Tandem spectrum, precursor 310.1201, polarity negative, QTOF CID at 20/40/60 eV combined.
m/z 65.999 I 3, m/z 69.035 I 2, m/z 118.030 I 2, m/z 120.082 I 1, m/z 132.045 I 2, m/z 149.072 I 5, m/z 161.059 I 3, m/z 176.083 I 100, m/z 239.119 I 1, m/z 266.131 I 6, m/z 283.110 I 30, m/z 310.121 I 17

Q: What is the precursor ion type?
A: [M-H]-
Q: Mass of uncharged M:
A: 311.1270
Q: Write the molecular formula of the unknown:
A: C17H17N3O3
Q: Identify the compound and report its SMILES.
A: CCc1nn(Cc2cccc(C(=O)O)c2)c(=O)c(C#N)c1CC
